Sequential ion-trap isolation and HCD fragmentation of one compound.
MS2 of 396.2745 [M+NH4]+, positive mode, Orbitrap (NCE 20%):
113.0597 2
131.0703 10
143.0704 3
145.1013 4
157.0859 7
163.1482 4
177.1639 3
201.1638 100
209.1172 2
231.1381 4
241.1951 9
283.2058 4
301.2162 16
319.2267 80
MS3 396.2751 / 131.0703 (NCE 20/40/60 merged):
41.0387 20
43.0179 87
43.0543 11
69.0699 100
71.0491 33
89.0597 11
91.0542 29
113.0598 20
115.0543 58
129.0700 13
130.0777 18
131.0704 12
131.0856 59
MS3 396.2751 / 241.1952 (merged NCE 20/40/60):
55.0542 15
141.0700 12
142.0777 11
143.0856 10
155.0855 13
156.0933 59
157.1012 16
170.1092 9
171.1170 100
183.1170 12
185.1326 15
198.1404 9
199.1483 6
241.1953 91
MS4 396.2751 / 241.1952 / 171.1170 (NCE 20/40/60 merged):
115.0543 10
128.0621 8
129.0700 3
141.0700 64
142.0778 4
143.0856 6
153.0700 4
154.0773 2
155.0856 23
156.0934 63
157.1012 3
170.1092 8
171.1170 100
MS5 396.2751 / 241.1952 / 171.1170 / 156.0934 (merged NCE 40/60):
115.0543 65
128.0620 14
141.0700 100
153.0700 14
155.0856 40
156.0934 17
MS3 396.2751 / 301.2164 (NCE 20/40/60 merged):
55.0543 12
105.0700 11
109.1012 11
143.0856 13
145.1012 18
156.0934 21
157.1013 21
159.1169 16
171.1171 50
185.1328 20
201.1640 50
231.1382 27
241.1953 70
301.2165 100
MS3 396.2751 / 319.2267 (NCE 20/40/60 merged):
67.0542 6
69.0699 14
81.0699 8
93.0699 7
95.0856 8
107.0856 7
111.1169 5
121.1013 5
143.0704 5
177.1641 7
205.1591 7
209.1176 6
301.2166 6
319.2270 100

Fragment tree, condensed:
C22H38NO5+, minus C16H27NO2 gives C6H11O3+
C22H38NO5+, minus C4H13NO5 gives C18H25+, minus C5H10 gives C13H15+, minus CH3 gives C12H12+
C22H38NO5+, minus C2H9NO3 gives C20H29O2+
C22H38NO5+, minus C2H7NO2 gives C20H31O3+
1. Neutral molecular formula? C22H34O5
2. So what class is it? Prenol lipids / Diterpenoids
3. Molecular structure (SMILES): CC(=O)OCC1=CCC2C(C)(C)CCCC2(C)C12CCC(C)(CC(=O)O)O2
4. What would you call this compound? 17-Acetoxygrindelic acid
5. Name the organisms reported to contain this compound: Grindelia hirsutula, Grindelia camporum, Grindelia stricta and 3 more
